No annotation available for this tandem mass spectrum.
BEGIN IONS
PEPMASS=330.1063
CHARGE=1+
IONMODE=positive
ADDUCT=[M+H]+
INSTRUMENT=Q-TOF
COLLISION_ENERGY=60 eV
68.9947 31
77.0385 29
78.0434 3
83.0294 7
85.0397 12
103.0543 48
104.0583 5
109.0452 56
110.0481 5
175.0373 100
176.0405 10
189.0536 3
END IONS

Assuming [M+H]+, what neutral mass results? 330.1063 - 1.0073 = 329.0990 Da.
62 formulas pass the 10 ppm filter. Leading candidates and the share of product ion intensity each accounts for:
C14H14F3N3O3 +0.9 ppm, 100%
C12H16F5N3S +1.6 ppm, 89%
C8H15F3N7O2P +4.0 ppm, 100%
C17H13F2N3O2 +4.4 ppm, 90%
C14H17F2N3O2S -5.9 ppm, 90%
Rather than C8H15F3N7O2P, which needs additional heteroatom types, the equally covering C14H14F3N3O3 is selected (+0.9 ppm, RDBE 8).
Product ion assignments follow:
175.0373 C8H6F3O+, loss of C6H9N3O2
103.0543 C8H7+, loss of C6H8F3N3O3
85.0397 C3H5N2O+, loss of C11H10F3NO2
77.0385 C6H5+, loss of C8H10F3N3O3; phenyl
68.9947 CF3+, loss of C13H15N3O3
So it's Cc1noc(CNC(=O)CCc2ccc(OC(F)(F)F)cc2)n1, which fits C14H14F3N3O3.
